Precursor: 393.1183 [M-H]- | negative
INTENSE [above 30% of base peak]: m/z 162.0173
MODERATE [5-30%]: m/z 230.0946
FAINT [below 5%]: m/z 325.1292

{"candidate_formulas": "C17H25Cl2F5 (+0.6 ppm), C12H25ClF2N4O4S (+0.7 ppm), C18H17F3N4O3 (+0.8 ppm), C20H18N4O5 (-5.4 ppm); 161 CHNOPSFCl formulas within 10 ppm", "formula": "C18H17F3N4O3", "rdbe": "11", "smiles": "O=C(NCCOc1ncccc1C(F)(F)F)c1ccnc(NC(=O)C2CC2)c1", "instrument": "Bruker timsTOF Pro 2", "collision_energy": "20 eV", "ccs": "200.1"}
